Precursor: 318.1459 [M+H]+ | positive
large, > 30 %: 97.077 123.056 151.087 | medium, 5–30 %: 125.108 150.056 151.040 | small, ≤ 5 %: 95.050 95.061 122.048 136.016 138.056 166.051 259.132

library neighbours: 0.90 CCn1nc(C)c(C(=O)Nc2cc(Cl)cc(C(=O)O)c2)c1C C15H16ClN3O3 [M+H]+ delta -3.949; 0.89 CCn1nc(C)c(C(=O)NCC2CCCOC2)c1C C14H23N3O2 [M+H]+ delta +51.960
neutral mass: 317.1376
candidate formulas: C13H26ClF2NOS (-1.7 ppm), C16H19N3O4 (+3.4 ppm), C16H20ClN5 (-6.6 ppm), C15H22F2NO2P (+9.5 ppm); 41 CHNOPSFCl formulas within 10 ppm
formula: C16H19N3O4
groups: carboxylic acid, amide, methoxy, benzene ring, pyrazole
smiles: OC(=O)c1ccc(NC(=O)c2c(C)nn(CC)c2C)cc1OC
instrument: Bruker timsTOF Pro 2
collision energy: 40 eV
ccs: 181.6
